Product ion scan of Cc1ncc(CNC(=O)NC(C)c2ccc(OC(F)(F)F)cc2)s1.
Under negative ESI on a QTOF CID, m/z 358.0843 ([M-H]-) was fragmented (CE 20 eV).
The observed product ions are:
MAJOR (30-100%): 358.083 [C15H15F3N3O2S-] 127.034 [C5H7N2S-]. MODERATE (5-30%): 259.069 230.051 230.044 111.988 111.986 86.009. MINOR (0-5%): 259.074 161.023 [C7H4F3O-].
